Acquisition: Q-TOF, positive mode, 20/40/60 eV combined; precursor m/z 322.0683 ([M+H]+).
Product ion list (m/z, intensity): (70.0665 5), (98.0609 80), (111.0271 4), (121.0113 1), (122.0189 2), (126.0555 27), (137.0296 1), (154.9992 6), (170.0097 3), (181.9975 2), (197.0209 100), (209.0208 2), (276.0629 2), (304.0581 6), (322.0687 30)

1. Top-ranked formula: C14H15N3O2S2
2. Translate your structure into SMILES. Cc1ccc(-c2csc(NC(=O)CN3CCCC3=O)n2)s1
